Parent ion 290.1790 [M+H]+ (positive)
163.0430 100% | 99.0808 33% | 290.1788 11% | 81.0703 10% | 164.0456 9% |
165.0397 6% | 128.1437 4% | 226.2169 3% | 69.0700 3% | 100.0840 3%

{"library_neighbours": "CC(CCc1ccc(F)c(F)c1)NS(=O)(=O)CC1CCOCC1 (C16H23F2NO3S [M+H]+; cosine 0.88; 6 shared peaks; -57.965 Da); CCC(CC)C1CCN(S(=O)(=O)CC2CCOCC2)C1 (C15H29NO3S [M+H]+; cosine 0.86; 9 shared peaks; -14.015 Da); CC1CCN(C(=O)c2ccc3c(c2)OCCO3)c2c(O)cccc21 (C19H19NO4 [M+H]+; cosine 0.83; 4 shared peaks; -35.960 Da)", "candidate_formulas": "C12H21F2N5O (+1.1 ppm), C14H25ClFN3 (-1.3 ppm), C14H27NO3S (+1.9 ppm), C15H20FN5 (+5.0 ppm), C12H24FN5S (-6.6 ppm); 7 CHNOPSFCl formulas within 10 ppm", "formula": "C14H27NO3S", "smiles": "CCC1CCCCCN1S(=O)(=O)CC1CCOCC1", "instrument": "Bruker timsTOF Pro 2", "collision_energy": "20 eV", "ccs": "167.4"}
